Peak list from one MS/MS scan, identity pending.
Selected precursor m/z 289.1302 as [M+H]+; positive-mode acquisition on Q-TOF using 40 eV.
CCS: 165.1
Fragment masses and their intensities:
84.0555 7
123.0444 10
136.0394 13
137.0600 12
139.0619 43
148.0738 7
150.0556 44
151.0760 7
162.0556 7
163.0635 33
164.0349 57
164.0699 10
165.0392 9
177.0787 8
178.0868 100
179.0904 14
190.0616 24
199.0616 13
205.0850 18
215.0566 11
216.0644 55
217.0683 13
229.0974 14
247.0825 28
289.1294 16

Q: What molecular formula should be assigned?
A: C14H16N4O3
Q: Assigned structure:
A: COc1ccc2c(c1)N(C(=O)c1cnnn1C)CC(C)O2
